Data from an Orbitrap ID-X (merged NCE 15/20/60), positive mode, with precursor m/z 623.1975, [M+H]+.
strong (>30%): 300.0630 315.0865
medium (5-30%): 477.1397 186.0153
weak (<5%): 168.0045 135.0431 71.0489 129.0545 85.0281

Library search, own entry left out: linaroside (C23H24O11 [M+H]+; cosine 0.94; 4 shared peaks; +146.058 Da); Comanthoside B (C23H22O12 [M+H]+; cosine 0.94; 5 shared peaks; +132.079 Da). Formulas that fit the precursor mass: C29H34O15 (+0.7 ppm), C23H34F3N8O3PS2 (+2.8 ppm), C30H35FO11S (+2.9 ppm), C23H38ClF3N4O6S2 (+4.6 ppm), C24H32ClN10O6P (-4.9 ppm); 490 CHNOPSFCl formulas within 5 ppm. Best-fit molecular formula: C29H34O15. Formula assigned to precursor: C29H35O15+. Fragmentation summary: 477.1397 C23H25O11+; 315.0865 C17H15O6+; 300.0630 C16H12O6+; 186.0153 C7H6O6+. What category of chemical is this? Flavonoids / Flavonoid glycosides. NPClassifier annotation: Shikimates and Phenylpropanoids; Flavonoids. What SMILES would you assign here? COc1ccc(-c2cc(=O)c3c(O)c(OC)c(OC4OC(COC5OC(C)C(O)C(O)C5O)C(O)C(O)C4O)cc3o2)cc1. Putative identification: Pectolinarin.
